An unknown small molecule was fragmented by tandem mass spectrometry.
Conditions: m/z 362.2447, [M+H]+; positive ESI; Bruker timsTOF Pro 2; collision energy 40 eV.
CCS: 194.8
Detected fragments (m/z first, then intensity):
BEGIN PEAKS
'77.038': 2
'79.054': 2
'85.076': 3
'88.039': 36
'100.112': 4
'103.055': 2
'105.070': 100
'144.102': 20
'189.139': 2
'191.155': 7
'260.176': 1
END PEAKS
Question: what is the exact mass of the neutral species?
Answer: 361.2365
Question: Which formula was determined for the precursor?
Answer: C20H32N3O3+
Question: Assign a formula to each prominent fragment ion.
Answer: 144.102 C7H14NO2+, 105.070 C8H9+, 88.039 C3H6NO2+
Question: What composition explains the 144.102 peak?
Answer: C7H14NO2+
Question: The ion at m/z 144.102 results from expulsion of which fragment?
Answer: C13H18N2O
Question: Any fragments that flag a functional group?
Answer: 77.038 = phenyl
Question: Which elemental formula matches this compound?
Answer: C20H31N3O3
Question: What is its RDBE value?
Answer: 7
Question: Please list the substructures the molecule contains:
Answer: carboxylic acid; amide; tertiary amine; benzene ring; piperazine
Question: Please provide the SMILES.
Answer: CCC(C)N(CC(=O)O)CC(=O)N1CCN(Cc2ccccc2C)CC1
Question: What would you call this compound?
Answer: 2-[(butan-2-yl)(2-{4-[(2-methylphenyl)methyl]piperazin-1-yl}-2-oxoethyl)amino]acetic acid
